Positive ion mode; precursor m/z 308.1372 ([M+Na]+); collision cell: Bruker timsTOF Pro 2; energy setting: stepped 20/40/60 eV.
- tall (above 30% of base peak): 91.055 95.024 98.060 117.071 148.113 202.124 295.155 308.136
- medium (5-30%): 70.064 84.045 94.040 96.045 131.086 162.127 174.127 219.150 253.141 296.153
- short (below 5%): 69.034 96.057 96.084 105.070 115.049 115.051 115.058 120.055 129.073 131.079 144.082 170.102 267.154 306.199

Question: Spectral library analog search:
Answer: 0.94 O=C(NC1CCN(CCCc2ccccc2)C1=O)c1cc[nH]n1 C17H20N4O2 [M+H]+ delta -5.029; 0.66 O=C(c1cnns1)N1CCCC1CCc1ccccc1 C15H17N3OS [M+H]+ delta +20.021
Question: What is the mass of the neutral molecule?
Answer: 285.1477
Question: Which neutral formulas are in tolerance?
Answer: C16H19N3O2 (+0.9 ppm), C9H19N9S (-1.5 ppm), C11H20ClN7 (+3.9 ppm), C9H16FN9O (+6.3 ppm); 22 CHNOPSFCl formulas within 10 ppm
Question: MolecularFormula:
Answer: C16H19N3O2
Question: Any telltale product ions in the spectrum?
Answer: 91.055 = benzyl/tropylium
Question: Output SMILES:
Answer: O=C(c1cc[nH]n1)N(CCc1ccccc1)C1CCOC1
